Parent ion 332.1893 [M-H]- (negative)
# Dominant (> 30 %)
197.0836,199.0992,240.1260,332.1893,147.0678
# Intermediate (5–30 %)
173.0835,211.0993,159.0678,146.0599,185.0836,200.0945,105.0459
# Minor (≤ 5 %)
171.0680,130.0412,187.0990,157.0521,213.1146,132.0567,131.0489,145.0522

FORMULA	C20H23N5
PRECURSOR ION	C20H22N5-
NAME	2-benzyl-5-{6-methyl-5H-pyrrolo[3,2-d]pyrimidin-4-yl}-octahydropyrrolo[3,4-c]pyrrole
SMILES	Cc1cc2ncnc(N3CC4CN(Cc5ccccc5)CC4C3)c2[nH]1
INSTRUMENT	Orbitrap ID-X
COLLISION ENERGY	60% (normalized)
